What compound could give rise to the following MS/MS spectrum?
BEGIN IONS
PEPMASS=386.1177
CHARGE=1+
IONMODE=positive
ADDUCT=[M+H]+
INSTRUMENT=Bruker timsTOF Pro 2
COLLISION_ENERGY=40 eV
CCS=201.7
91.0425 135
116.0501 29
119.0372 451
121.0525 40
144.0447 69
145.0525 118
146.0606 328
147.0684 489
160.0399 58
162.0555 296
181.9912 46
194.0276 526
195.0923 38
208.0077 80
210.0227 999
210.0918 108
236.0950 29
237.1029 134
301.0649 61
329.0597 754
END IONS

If [M+H]+ is correct, the neutral compound is 386.1177 - 1.0073 = 385.1104 Da.
Mass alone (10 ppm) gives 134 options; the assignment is C19H19N3O4S, error +2.1 ppm, RDBE 12.
What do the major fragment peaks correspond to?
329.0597 C16H13N2O4S+, loss of C3H7N
210.0227 C9H8NO3S+, loss of C10H12N2O
208.0077 C9H6NO3S+, loss of C10H14N2O
194.0276 C9H8NO2S+, loss of C10H12N2O2
147.0684 C9H9NO+, loss of C10H11N2O3S
146.0606 C9H8NO+, loss of C10H12N2O3S
145.0525 C9H7NO+, loss of C10H13N2O3S
119.0372 C7H5NO+, loss of C12H15N2O3S
91.0425 C6H5N+, loss of C13H15N2O4S
Possible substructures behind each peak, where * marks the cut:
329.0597 *C(=O)c1cccc(NS(=O)(=O)c2ccc3c(c2)CCC(=O)N3)c1
210.0227 *S(=O)(=O)c1ccc2c(c1)CCC(=O)N2
208.0077 *S(=O)(=O)c1ccc2c(c1)CCC(=O)N2
147.0684 *c1ccc2c(c1)CCC(=O)N2
All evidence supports C19H19N3O4S with the connectivity c1ccc(C(=O)NC2CC2)cc1NS(=O)(=O)c1ccc2c(c1)CCC(=O)N2.
Positional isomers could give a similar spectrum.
